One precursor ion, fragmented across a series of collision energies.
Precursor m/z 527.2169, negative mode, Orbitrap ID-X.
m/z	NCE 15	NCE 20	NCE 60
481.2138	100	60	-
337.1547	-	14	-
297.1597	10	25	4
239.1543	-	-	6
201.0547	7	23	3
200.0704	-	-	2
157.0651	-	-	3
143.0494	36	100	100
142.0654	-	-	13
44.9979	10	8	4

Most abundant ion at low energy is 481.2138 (C30H29N2O4-); at high energy it is 143.0494 (C10H7O-).
State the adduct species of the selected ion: [M+HCOO]-
For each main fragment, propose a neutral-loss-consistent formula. 481.2138 C30H29N2O4-; 337.1547 C20H21N2O3-; 297.1597 C18H21N2O2-; 143.0494 C10H7O-
Deduce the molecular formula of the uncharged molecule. C30H30N2O4
Resolved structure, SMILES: c1cccc2ccc(OCC(=O)NC3CCCCC3NC(=O)COc3ccc4ccccc4c3)cc12
